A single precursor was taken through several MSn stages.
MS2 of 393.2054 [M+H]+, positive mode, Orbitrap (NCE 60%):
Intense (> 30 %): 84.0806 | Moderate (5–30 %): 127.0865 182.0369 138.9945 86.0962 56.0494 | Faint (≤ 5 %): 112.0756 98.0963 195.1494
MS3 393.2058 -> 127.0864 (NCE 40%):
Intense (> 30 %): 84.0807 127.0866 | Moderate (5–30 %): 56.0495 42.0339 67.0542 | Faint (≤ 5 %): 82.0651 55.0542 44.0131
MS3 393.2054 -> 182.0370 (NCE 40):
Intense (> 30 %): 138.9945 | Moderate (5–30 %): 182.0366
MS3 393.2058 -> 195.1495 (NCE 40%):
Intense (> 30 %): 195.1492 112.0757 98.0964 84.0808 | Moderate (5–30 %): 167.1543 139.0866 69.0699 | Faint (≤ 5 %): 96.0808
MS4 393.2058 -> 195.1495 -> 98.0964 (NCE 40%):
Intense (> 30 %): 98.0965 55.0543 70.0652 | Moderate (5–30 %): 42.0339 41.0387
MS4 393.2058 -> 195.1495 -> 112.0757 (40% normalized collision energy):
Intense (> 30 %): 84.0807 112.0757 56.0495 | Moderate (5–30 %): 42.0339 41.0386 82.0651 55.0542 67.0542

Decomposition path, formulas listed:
C20H30ClN4O2+ -(C14H19ClN2O)-> C6H11N2O+
C20H30ClN4O2+ -(C11H21N3O)-> C9H9ClNO+
C20H30ClN4O2+ -(C9H11ClN2O)-> C11H19N2O+ -(C5H7NO)-> C6H12N+
C20H30ClN4O2+ -(C9H11ClN2O)-> C11H19N2O+ -(C5H9N)-> C6H10NO+
1. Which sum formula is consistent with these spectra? C20H29ClN4O2
2. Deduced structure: O=C(NCCNC(=O)N1CCCC1CN1CCCCC1)c1ccccc1Cl
